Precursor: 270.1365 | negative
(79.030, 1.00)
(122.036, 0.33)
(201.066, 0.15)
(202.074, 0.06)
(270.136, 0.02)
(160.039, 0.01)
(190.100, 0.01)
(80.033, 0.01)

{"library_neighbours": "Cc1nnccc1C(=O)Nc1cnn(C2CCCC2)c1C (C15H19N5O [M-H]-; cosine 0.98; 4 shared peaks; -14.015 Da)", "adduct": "[M-H]-", "formula": "C14H17N5O", "fragments": "202.074 C9H8N5O-; 201.066 C9H7N5O-; 122.036 C5H4N3O-; 79.030 C4H3N2-", "smiles": "C1CCCC1n1ncc(NC(=O)c2ccnnc2)c1C", "instrument": "Bruker timsTOF Pro 2", "collision_energy": "40 eV", "ccs": "170.9"}
